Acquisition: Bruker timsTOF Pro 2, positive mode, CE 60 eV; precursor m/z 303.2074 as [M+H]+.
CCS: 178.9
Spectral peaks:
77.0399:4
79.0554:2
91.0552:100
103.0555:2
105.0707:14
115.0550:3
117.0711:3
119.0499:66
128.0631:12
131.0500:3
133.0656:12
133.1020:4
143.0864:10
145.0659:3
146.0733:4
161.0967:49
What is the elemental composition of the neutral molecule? C18H26N2O2. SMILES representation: CC(=O)NC1CCCN(Cc2ccc3c(c2)CC(C)(C)O3)C1. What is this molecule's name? N-{1-[(2,2-dimethyl-2,3-dihydro-1-benzofuran-5-yl)methyl]piperidin-3-yl}acetamide.
